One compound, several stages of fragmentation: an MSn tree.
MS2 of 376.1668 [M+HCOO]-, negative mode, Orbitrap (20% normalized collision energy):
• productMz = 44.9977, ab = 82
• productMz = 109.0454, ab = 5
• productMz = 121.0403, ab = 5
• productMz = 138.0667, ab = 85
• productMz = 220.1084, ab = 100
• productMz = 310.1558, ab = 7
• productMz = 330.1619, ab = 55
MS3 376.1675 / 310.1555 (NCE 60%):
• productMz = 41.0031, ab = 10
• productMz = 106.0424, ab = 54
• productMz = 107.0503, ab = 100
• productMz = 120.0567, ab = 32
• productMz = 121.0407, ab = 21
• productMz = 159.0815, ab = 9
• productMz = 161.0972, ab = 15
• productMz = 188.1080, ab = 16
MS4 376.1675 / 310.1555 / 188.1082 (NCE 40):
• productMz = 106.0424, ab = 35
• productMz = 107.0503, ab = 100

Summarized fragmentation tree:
C19H23FN3O4-, minus CH3FO2 gives C18H20N3O2-, minus C6H6N2O gives C12H14NO-
{"formula": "C18H22FN3O2", "smiles": "O=C(CCc1cnc[nH]1)N1CCC(O)(Cc2ccccc2F)CC1", "name": "1-{4-[(2-fluorophenyl)methyl]-4-hydroxypiperidin-1-yl}-3-(1H-imidazol-4-yl)propan-1-one"}
